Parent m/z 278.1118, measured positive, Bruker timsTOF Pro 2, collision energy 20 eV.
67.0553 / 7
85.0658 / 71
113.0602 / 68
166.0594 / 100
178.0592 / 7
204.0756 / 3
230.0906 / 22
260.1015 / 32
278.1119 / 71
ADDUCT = [M+H]+
NEUTRAL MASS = 277.1038
FORMULA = C11H14F3N3O2
PRECURSOR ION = C11H15F3N3O2+
RDBE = 5
GROUPS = amide; pyrazole; trifluoromethyl
SMILES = Cn1nc(NC(=O)C2CCCOC2)cc1C(F)(F)F
